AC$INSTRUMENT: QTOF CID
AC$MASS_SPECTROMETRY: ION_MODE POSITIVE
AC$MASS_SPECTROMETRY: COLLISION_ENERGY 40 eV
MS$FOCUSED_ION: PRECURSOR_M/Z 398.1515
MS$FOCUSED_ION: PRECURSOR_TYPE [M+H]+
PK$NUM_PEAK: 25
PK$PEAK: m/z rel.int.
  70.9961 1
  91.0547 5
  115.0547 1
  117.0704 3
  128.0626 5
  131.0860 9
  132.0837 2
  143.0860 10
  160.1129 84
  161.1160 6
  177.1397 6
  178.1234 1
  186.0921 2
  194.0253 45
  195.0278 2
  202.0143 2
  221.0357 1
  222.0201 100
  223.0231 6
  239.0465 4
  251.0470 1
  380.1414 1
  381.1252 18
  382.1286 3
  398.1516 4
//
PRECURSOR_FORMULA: C19H23F3N3OS+. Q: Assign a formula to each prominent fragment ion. 381.1252 C19H20F3N2OS+, 239.0465 C8H10F3N2OS+, 222.0201 C8H7F3NOS+, 194.0253 C7H7F3NS+, 143.0860 C11H11+, 131.0860 C10H11+, 91.0547 C7H7+. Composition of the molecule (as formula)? C19H22F3N3OS. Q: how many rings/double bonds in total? 9. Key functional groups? amide, secondary amine, benzene ring, piperidine, thiazole, trifluoromethyl. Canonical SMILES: O=C(Cc1csc(CCC(F)(F)F)n1)NC1CNCCC1c1ccccc1.
